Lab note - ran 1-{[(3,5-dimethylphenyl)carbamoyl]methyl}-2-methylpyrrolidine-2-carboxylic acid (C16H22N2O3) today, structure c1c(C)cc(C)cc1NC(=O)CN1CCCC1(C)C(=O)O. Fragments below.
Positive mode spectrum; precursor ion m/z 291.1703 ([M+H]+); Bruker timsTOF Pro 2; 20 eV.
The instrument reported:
114.0917 8
142.0869 100
245.1653 77
291.1707 18
